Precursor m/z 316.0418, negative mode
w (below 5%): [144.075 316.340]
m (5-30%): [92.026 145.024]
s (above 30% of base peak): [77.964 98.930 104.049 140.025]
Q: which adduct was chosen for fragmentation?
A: [M-H]-
Q: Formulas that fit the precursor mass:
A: C13H16ClNO4S (+0.7 ppm), C8H17Cl2N5O2S (+3.4 ppm), C22H7NO2 (+4.4 ppm), C12H5F2N7O2 (+5.7 ppm), C11H12F5NO2S (-5.7 ppm); 72 CHNOPSFCl formulas within 10 ppm
Q: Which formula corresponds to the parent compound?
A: C13H16ClNO4S
Q: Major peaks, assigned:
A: 77.964 NO2S-
Q: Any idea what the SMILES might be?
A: S(=O)(=O)(c1cc(C)ccc1Cl)N1CCCC1(C)C(=O)O
Q: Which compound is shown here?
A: (2S)-1-(2-chloro-5-methylbenzenesulfonyl)-2-methylpyrrolidine-2-carboxylic acid
Q: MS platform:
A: Bruker timsTOF Pro 2
Q: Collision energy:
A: 60 eV
Q: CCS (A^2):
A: 164.8
